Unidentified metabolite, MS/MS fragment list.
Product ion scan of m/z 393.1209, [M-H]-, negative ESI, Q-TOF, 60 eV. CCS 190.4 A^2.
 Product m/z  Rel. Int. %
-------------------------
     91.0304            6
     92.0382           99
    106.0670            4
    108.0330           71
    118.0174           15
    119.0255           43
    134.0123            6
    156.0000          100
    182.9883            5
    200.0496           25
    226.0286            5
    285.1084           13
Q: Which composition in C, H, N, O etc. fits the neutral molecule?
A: C15H21F3N4O3S
Q: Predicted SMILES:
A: CN(C)S(=O)(=O)c1ccc(NC(=O)N2CCC(C(F)(F)F)C2(C)C)nc1
